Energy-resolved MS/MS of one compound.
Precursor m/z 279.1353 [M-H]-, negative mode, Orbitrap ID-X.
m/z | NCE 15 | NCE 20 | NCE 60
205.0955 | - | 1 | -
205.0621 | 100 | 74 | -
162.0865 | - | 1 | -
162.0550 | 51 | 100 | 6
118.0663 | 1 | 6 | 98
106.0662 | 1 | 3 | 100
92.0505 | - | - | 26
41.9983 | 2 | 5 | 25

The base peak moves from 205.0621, C10H9N2O3-, at the lowest energy to 106.0662, C7H8N-, at the highest.
1. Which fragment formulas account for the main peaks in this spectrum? 205.0621 C10H9N2O3-, 162.0550 C9H8NO2-, 118.0663 C8H8N-, 106.0662 C7H8N-, 92.0505 C6H6N-, 41.9983 CNO-
2. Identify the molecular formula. C14H20N2O4
3. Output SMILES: Cc1cc(CC(NC(=O)OC(C)(C)C)C(=O)O)ccn1
